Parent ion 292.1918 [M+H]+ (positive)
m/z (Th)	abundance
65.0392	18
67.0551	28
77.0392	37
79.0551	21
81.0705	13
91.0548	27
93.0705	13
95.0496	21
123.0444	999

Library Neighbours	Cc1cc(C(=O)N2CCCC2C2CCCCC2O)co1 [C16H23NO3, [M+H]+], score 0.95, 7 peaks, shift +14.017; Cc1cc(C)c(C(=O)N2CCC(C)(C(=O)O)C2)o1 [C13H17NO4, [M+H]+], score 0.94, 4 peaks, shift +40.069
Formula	C17H25NO3
Fragments	123.0444 C7H7O2+, 77.0392 C6H5+
Name	2-[1-(2,4-dimethylfuran-3-carbonyl)pyrrolidin-2-yl]cyclohexan-1-ol
Smiles	Cc1coc(C)c1C(=O)N1CCCC1C1CCCCC1O
Instrument	Bruker timsTOF Pro 2
Collision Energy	60 eV
